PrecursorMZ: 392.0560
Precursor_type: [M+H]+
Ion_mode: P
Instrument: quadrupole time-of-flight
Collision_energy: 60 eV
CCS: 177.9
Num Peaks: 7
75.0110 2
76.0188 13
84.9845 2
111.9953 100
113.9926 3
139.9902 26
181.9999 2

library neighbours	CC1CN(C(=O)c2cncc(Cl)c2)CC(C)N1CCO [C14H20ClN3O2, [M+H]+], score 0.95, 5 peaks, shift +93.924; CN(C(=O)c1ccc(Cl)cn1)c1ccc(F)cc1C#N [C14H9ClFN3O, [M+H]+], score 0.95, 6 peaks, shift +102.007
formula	C14H13ClF3N5OS
fragments	139.9902 C6H3ClNO+; 111.9953 C5H3ClN+
smiles	O=C(c1cncc(Cl)c1)N1CCCN(c2nnc(C(F)(F)F)s2)CC1
